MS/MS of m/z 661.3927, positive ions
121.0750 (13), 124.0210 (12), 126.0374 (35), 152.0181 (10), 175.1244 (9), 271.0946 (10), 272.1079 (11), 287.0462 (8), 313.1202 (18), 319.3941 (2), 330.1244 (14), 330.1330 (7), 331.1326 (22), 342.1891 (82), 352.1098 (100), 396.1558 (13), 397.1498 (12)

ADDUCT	[2M+Na]+
FORMULA	C16H25N5O2
GROUPS	amide; urea; piperazine; pyrazole
NAME	7-[5-ethyl-1-(2-methylpropyl)-1H-pyrazole-4-carbonyl]-octahydroimidazo[1,5-a]pyrazin-3-one
SMILES	O=C1NCC2CN(C(=O)c3cnn(CC(C)C)c3CC)CCN12
INSTRUMENT	Bruker timsTOF Pro 2
COLLISION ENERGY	60 eV
CCS	254.5
